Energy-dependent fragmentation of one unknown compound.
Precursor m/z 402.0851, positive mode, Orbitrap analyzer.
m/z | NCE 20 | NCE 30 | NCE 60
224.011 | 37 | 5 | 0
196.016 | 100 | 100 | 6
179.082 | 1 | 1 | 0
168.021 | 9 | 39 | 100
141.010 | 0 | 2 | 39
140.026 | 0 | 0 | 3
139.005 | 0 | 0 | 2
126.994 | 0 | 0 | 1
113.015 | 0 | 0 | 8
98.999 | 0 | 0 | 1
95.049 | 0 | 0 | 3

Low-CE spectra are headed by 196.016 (C9H7ClNO2+); high-CE spectra are headed by 168.021 (C8H7ClNO+).
Q: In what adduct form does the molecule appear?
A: [M+H]+
Q: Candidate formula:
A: C19H16ClN3O5
Q: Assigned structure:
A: COc1ccc(-c2noc(CN3C(=O)COc4ccc(Cl)cc43)n2)c(OC)c1
